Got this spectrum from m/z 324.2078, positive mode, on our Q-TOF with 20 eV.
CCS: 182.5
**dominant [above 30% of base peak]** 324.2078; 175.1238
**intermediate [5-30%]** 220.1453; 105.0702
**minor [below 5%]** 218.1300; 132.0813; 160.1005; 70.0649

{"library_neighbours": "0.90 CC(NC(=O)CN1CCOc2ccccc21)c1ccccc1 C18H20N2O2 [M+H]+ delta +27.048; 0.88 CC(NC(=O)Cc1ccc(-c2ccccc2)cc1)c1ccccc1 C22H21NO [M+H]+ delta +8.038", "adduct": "[M+H]+", "formula": "C20H25N3O", "smiles": "CC(NC(=O)CN1CCN(c2ccccc2)CC1)c1ccccc1"}
